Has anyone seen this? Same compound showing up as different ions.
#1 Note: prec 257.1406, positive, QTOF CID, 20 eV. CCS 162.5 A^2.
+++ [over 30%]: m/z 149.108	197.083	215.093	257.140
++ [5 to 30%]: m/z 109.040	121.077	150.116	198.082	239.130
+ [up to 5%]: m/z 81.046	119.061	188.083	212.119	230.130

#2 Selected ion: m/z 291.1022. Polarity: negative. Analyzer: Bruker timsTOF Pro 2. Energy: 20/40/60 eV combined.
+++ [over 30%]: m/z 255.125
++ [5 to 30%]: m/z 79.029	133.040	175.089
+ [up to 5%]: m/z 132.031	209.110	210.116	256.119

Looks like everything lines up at 256.1333 from 257.1406 as [M+H]+; 256.1328 from 291.1022 as [M+Cl]- neutral.
Formula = C14H16N4O
Fragments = from the [M+H]+ precursor, 239.130 C14H15N4+, 215.093 C11H11N4O+, 197.083 C11H9N4+, 150.116 C9H14N2+, 149.108 C9H13N2+
Smiles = c1cccc(NC(=O)c2ccnnc2)c1NCCC
